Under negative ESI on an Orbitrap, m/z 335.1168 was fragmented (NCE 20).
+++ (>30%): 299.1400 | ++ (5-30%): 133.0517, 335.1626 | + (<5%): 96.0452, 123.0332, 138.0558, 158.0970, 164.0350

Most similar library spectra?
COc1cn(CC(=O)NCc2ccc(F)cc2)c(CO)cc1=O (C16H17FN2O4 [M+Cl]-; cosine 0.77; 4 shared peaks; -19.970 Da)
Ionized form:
[M+Cl]-
What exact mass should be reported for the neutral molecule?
300.1474
Which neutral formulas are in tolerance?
C17H20N2O3 (0.0 ppm), C14H24ClF3O (+2.1 ppm), C11H26Cl2N4O (-3.2 ppm), C12H20F4N2O2 (+4.4 ppm); 15 CHNOPSFCl formulas within 5 ppm
Formula:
C17H20N2O3
